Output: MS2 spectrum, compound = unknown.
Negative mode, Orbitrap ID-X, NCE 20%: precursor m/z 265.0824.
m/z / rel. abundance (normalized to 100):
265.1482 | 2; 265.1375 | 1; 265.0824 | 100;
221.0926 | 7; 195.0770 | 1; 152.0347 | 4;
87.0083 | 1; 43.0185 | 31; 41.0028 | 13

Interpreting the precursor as [M-H]- gives M = 265.0824 + 1.0073, i.e. 266.0897 Da.
Got 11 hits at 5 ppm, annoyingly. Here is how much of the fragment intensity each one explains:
C7H15ClN6O3 +1.0 ppm, 93%
C10H16F2N2O2S -1.4 ppm, 100%
C12H14N2O5 -2.2 ppm, 100%
C11H20FO2PS -3.3 ppm, 91%
C12H17ClF2O2 +4.4 ppm, 78%
Result: C12H14N2O5 (-2.2 ppm, RDBE 7). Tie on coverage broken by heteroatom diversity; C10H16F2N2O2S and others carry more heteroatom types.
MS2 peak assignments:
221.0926 C11H13N2O3-, loss of carbon dioxide (CO2)
43.0185 C2H3O-, loss of C10H10N2O4
41.0028 C2HO-, loss of C10H12N2O4
These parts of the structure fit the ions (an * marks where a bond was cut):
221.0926 *C1CN(C(=O)c2ccc(OC)nc2)CCO1
Note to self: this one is COc1ccc(C(=O)N2CCOC(C(=O)O)C2)cn1, C12H14N2O5.
